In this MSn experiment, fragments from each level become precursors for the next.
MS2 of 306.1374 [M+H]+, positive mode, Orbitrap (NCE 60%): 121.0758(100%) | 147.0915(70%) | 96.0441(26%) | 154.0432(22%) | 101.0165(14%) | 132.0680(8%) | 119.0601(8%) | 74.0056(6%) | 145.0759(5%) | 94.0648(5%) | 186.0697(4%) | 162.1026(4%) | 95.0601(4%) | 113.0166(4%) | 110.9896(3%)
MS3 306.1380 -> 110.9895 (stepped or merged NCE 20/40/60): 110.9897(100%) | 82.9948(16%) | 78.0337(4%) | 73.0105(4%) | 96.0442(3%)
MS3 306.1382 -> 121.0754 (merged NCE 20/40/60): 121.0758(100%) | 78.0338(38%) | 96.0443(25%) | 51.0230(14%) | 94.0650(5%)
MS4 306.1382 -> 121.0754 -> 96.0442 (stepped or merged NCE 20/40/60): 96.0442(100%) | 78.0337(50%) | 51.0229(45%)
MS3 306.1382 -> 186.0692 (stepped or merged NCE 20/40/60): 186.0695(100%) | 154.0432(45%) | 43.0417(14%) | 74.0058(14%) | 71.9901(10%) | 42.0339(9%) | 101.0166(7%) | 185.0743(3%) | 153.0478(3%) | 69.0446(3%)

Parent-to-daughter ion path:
C14H20N5OS+ -(C7H11N3OS)-> C7H9N2+
C14H20N5OS+ -(C7H8N2)-> C7H12N3OS+
Formula: C14H19N5OS
Smiles: c1cccnc1N1CCN(c2nc(CCOC)ns2)CC1
Name: 1-[3-(2-methoxyethyl)-1,2,4-thiadiazol-5-yl]-4-(pyridin-2-yl)piperazine
